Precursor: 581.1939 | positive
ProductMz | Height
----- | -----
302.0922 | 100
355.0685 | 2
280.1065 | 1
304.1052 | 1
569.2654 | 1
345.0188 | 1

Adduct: [2M+Na]+
Formula: C13H14FN3O3
Instrument: Bruker timsTOF Pro 2
Collision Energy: 20 eV
Ccs: 217.3
